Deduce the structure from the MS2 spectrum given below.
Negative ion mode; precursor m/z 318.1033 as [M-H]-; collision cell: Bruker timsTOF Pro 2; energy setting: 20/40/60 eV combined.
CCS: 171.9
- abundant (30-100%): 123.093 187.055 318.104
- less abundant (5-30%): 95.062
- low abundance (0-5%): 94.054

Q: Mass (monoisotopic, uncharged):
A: 319.1103
Q: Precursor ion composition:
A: C14H16N5O2S-
Q: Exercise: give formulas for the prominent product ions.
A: 187.055 C7H11N2O2S-; 123.093 C7H11N2-; 95.062 C5H7N2-; 94.054 C5H6N2-
Q: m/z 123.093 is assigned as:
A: C7H11N2-
Q: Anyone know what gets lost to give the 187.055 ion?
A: C7H5N3
Q: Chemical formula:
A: C14H17N5O2S
Q: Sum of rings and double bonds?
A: 9
Q: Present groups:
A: sulfonamide, pyridine, pyrazole
Q: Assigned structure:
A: O=S(=O)(Nc1cnn2ccccc12)c1c(C)nn(CC)c1C
